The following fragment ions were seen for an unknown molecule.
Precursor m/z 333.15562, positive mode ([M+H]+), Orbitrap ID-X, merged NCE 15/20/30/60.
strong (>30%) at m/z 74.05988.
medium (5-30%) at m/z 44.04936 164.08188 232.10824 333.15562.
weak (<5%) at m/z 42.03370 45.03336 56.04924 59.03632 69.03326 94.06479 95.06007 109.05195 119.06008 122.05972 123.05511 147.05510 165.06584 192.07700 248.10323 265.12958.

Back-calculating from [M+H]+, 333.15562 - 1.0073 yields a neutral mass of 332.1483 Da.
Searched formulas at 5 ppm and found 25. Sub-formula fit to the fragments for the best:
C14H22F2N4OS +0.3 ppm, 99%
C16H20N4O4 -0.3 ppm, 100%
C10H21N8O3P +2.8 ppm, 100%
Candidate C16H20N4O4 preferred (-0.3 ppm, RDBE 9); candidates such as C10H21N8O3P achieve the same coverage only with more heteroatom kinds.
Working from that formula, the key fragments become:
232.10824 C12H14N3O2+, loss of C4H7NO2
164.08188 C8H10N3O+, loss of C8H11NO3
74.05988 C3H8NO+, loss of C13H13N3O3
69.03326 C4H5O+, loss of C12H16N4O3
44.04936 C2H6N+, loss of C14H15N3O4
42.03370 C2H4N+, loss of C14H17N3O4
Annotated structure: 2-amino-N-{4-[(5-cyclopropyl-1,2,4-oxadiazol-3-yl)methoxy]phenyl}-3-methoxypropanamide (C16H20N4O4), COCC(N)C(=O)Nc1ccc(OCc2noc(C3CC3)n2)cc1
Stereo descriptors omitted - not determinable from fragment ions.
